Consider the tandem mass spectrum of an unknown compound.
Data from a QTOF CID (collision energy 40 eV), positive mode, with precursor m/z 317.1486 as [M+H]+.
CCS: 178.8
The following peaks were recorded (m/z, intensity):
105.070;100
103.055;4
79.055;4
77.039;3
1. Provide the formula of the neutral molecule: C17H20N2O4
2. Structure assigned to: ethyl 2-[1-(5-methyl-1,2-oxazol-3-yl)-N-[(4-methylphenyl)methyl]formamido]acetate
3. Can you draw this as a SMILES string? CCOC(=O)CN(Cc1ccc(C)cc1)C(=O)c1cc(C)on1
